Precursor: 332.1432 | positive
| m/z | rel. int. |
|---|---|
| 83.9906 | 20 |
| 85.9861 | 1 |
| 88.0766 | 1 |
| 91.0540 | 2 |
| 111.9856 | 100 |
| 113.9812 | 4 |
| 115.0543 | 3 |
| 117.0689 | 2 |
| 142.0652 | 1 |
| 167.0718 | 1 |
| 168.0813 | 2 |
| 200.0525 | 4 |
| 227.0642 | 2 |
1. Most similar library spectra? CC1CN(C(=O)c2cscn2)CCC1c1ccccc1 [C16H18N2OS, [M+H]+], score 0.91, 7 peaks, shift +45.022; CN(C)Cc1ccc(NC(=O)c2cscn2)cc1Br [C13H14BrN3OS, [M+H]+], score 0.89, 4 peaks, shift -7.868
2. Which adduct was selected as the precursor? [M+H]+
3. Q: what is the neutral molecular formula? C17H21N3O2S
4. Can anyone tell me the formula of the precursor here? C17H22N3O2S+
5. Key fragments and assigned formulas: 115.0543 C9H7+; 111.9856 C4H2NOS+; 83.9906 C3H2NS+
6. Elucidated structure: Cc1cccc(C(CNC(=O)c2cscn2)N2CCOCC2)c1
7. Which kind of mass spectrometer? Bruker timsTOF Pro 2
8. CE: 60 eV
9. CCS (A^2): 179.0
